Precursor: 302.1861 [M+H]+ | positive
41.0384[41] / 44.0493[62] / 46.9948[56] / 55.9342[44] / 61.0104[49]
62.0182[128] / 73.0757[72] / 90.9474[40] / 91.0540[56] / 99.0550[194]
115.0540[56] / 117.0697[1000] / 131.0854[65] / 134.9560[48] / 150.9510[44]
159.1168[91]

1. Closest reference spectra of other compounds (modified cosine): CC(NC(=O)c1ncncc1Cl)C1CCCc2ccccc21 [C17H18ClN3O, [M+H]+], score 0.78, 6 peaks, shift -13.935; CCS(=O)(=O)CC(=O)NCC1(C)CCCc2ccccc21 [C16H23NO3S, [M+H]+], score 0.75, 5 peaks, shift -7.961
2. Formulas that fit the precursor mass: C17H23N3O2 (-0.7 ppm), C14H27ClF3N (+1.4 ppm), C9H25ClFN7O (-1.6 ppm), C12H26F3N3S (-3.8 ppm); 10 CHNOPSFCl formulas within 5 ppm
3. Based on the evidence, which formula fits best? C17H23N3O2
4. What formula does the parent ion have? C17H24N3O2+
5. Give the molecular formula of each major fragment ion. 159.1168 C12H15+; 131.0854 C10H11+; 117.0697 C9H9+; 115.0540 C9H7+; 99.0550 C4H7N2O+; 91.0540 C7H7+; 73.0757 C3H9N2+; 44.0493 C2H6N+
6. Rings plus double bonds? 8
7. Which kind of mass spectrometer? Orbitrap ID-X
8. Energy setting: NCE 60%
